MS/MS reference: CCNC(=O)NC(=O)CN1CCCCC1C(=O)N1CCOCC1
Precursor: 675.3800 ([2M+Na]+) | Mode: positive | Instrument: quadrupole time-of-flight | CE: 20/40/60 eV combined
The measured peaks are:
(304.1268 100) <C13H19N3NaO4+>
(278.1503 3) <C14H20N3O3+>
(211.1441 32) <C11H19N2O2+>
(100.0764 7) <C5H10NO+>
